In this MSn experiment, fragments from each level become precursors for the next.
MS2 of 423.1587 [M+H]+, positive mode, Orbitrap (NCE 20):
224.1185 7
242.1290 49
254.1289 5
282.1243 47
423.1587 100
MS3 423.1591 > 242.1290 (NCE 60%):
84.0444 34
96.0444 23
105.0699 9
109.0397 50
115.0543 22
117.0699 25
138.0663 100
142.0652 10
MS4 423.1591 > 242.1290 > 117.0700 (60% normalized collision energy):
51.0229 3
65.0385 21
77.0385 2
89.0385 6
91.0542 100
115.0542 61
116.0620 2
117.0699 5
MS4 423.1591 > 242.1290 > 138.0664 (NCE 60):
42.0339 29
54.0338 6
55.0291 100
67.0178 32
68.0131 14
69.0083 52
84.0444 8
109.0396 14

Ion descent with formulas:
C23H24ClN4O2+ -(C9H8ClNO)-> C14H16N3O+ -(C5H7N3O)-> C9H9+
C23H24ClN4O2+ -(C9H8ClNO)-> C14H16N3O+ -(C8H8)-> C6H8N3O+
Deduce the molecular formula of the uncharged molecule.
C23H23ClN4O2
Structure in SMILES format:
Cc1ccc(NC(=O)COc2cc(C)nc(N3CCc4ccccc4C3)n2)c(Cl)c1
